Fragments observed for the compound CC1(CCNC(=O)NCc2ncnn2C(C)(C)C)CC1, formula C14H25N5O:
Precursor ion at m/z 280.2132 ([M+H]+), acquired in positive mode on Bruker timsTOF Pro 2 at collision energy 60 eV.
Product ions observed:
strong (>30%): 70.040 [C2H4N3+] 82.040 [C3H4N3+]
medium (5-30%): 99.067 [C3H7N4+]
weak (<5%): 125.046 [C4H5N4O+]
CCS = 174.5
